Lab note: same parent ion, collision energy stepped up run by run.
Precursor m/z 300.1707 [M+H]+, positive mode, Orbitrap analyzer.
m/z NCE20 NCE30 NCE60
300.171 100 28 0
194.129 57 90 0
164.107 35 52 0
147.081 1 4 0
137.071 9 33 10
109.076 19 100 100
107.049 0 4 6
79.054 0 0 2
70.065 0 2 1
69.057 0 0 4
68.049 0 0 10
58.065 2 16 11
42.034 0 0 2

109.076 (C6H9N2+) becomes the base peak at high energy, while 300.171 (C17H22N3O2+) holds that role at low energy.
1. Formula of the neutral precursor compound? C17H21N3O2
2. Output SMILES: Cc1n[nH]c(C)c1CC(=O)N1Cc2ccccc2OC(C)C1
